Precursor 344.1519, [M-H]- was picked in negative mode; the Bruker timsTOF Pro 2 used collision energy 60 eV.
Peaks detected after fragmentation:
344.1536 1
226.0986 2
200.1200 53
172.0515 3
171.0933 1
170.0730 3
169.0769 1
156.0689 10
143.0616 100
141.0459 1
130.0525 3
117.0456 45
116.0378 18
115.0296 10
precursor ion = C20H18N5O-
formula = C20H19N5O
smiles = O=C(c1ccc2cc[nH]c2n1)N1CCC(c2c[nH]c3ncccc23)CC1
